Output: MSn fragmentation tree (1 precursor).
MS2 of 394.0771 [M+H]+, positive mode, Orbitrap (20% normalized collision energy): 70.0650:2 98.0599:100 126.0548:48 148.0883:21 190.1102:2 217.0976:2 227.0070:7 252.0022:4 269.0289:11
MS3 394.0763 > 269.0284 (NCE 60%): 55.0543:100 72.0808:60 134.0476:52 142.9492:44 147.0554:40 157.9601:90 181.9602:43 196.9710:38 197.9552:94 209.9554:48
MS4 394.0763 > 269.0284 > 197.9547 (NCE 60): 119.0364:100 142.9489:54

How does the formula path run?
C17H21BrN3O3+ -(C6H7NO2)-> C11H14BrN2O+
- What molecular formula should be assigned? C17H20BrN3O3
- Structure, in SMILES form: CC(C)C(Oc1ccc(Br)cc1)c1noc(CN2CCCC2=O)n1
